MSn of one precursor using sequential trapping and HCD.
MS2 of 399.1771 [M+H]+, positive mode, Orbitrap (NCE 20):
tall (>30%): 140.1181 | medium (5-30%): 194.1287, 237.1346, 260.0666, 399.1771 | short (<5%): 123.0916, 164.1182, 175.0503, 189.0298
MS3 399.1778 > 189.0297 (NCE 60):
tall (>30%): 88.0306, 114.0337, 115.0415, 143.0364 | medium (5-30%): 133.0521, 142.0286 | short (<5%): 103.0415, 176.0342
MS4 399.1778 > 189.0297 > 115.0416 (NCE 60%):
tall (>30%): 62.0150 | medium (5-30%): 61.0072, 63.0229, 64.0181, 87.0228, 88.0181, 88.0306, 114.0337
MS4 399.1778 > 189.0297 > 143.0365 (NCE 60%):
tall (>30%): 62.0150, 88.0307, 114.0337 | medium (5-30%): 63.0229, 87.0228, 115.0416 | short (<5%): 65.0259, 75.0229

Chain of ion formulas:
C19H23N6O4+ -(C10H18N4O)-> C9H5N2O3+ -(CNO3)-> C8H5N+
C19H23N6O4+ -(C10H18N4O)-> C9H5N2O3+ -(NO2)-> C9H5NO+
Formula: C19H22N6O4
Smiles: Cc1[nH]ncc1CCCNC(=O)CCNC(=O)c1cc2cccc([N+](=O)[O-])c2[nH]1
